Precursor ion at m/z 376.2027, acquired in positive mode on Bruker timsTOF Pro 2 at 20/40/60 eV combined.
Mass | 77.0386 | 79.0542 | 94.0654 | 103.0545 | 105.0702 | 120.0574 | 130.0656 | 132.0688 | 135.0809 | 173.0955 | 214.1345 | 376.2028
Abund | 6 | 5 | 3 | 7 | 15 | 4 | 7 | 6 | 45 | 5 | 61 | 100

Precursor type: [M+H]+. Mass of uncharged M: 375.1947. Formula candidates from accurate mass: C17H30ClF4NO (+0.6 ppm), C15H27ClFN7O (+1.2 ppm), C23H25N3O2 (+2.0 ppm), C15H29F4N3OS (-3.5 ppm), C11H31FN7O2PS (-7.3 ppm); 59 CHNOPSFCl formulas within 10 ppm. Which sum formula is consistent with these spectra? C23H25N3O2. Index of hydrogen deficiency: 13. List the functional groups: amide; methoxy; benzene ring; pyrazole. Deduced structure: COc1ccc(C(C)C(=O)Nc2c(C)c(C3CC3)nn2-c2ccccc2)cc1. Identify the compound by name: N-(3-cyclopropyl-4-methyl-1-phenyl-1H-pyrazol-5-yl)-2-(4-methoxyphenyl)propanamide.
